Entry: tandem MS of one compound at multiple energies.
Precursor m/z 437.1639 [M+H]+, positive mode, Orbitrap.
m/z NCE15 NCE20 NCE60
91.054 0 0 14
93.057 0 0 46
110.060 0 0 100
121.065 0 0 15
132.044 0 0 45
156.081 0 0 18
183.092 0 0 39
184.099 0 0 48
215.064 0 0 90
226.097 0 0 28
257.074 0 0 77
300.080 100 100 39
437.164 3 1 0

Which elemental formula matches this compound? C23H24N4O3S
Q: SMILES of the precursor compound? COc1ccccc1CNC(=O)CSc1nc(=O)n(Cc2ccccn2)c2c1CCC2
